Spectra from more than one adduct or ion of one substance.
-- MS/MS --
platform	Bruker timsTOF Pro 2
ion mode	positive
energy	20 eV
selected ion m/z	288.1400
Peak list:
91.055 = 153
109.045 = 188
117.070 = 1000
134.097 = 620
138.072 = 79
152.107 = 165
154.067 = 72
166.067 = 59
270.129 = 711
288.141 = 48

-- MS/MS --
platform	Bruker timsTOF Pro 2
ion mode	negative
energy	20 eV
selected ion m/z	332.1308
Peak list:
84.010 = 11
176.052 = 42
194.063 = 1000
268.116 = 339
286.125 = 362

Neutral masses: 287.1327 from 288.1400 as [M+H]+, 287.1326 from 332.1308 as [M+HCOO]-.
Formula: C17H18FNO2
Fragments: from the [M+H]+ precursor, 270.129 C17H17FNO+; 152.107 C9H14NO+; 134.097 C9H12N+; 117.070 C9H9+; 109.045 C7H6F+
Smiles: O=C(Cc1ccc(F)cc1)NCC(O)Cc1ccccc1
Name: 2-(4-fluorophenyl)-N-(2-hydroxy-3-phenylpropyl)acetamide
